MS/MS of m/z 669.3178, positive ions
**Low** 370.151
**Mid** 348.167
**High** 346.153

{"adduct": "[2M+Na]+", "formula": "C19H21N3O2", "fragments": "346.153 C19H21N3NaO2+", "instrument": "Bruker timsTOF Pro 2", "collision_energy": "20 eV", "ccs": "251.9"}
